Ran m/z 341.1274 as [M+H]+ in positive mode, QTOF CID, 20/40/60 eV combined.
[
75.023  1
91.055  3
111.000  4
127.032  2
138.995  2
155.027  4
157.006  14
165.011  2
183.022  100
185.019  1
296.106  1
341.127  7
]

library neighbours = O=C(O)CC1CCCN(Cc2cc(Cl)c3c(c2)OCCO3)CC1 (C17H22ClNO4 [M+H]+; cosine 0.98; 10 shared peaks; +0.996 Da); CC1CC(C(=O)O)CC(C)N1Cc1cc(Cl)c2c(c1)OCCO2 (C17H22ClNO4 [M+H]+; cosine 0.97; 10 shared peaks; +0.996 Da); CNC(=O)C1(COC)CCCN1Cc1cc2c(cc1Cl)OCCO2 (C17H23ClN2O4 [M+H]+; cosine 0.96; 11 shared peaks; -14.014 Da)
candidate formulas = C16H21ClN2O4 (+3.3 ppm), C15H21F4O2P (-4.1 ppm), C11H21ClF4N2O3 (+7.2 ppm); 72 CHNOPSFCl formulas within 10 ppm
formula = C16H21ClN2O4
groups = amide, methoxy, tertiary amine, benzene ring, pyrrolidine, aryl chloride
smiles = COCC1(C(N)=O)CCCN1Cc1cc2c(cc1Cl)OCCO2
